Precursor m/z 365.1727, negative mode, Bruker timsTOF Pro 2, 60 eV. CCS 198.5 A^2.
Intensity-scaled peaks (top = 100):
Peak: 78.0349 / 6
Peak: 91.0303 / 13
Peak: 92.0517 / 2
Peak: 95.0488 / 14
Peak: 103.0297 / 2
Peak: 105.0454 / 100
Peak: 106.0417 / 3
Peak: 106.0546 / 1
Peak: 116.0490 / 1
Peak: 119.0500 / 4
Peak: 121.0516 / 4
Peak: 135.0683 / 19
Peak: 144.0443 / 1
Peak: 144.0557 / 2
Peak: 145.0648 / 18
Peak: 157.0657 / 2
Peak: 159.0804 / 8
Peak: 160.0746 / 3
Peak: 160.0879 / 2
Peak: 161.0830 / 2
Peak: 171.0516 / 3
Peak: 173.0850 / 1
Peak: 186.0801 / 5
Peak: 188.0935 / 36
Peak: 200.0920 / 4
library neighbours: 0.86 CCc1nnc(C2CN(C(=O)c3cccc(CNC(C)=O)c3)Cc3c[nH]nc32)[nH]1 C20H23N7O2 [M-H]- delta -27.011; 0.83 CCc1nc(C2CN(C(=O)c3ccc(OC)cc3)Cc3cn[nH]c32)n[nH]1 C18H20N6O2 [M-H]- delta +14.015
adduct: [M-H]-
neutral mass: 366.1804
formula: C19H22N6O2
fragments: 188.0935 C9H10N5-; 135.0683 C6H7N4-; 105.0454 C6H5N2-
smiles: CCOc1cccc(C(=O)N2Cc3c[nH]nc3C(c3nnc(CC)[nH]3)C2)c1
